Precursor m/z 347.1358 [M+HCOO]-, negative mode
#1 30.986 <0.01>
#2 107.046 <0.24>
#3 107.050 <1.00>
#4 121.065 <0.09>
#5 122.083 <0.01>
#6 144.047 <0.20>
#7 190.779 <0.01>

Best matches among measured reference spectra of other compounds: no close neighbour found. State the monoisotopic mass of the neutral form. 302.1379. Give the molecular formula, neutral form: C15H18N4O3. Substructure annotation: amide, alcohol, pyrrolidine, furan. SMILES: O=C(c1ccoc1C1CC1)N1CCC(O)(Cn2ccnn2)C1. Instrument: Bruker timsTOF Pro 2. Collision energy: 60 eV. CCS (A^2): 179.7.
